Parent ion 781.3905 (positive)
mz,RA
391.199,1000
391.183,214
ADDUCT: [2M+H]+
NEUTRAL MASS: 390.1903
FORMULA: C19H26N4O5
PRECURSOR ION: C38H53N8O10+
INSTRUMENT: Bruker timsTOF Pro 2
COLLISION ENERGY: 20/40 eV combined
CCS: 247.2
